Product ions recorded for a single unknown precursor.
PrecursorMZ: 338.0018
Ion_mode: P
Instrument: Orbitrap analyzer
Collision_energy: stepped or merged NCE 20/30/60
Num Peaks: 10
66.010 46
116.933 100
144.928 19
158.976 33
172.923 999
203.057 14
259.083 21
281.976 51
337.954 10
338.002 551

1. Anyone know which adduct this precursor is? [M+H]+
2. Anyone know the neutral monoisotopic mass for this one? 336.9950
3. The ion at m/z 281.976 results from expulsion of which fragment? C3H4O
4. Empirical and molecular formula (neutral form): C14H12BrNO4
5. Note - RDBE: 9
6. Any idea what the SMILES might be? CCC(=O)Nc1ccc(OC(=O)c2ccc(Br)o2)cc1
